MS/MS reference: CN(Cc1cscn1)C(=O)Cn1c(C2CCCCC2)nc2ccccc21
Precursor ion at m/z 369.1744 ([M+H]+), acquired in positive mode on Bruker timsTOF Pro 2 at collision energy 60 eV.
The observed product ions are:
strong (>30%): 98.0065 [C4H4NS+] 185.1078 [C12H13N2+]
medium (5-30%): 70.9958 100.0222 [C4H6NS+] 108.0688 126.0012 [C5H4NOS+] 127.0330 [C5H7N2S+] 131.0608 [C8H7N2+] 132.0685 [C8H8N2+] 133.0760 [C8H9N2+] 145.0766 [C9H9N2+] 146.0836 [C9H10N2+] 157.0768 [C10H9N2+] 159.0919 [C10H11N2+] 169.0435 [C7H9N2OS+] 170.0841 [C11H10N2+] 171.0919 [C11H11N2+] 199.1236 [C13H15N2+] 213.1391 [C14H17N2+] 241.1337 [C15H17N2O+]
Ion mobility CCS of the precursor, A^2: 188.4
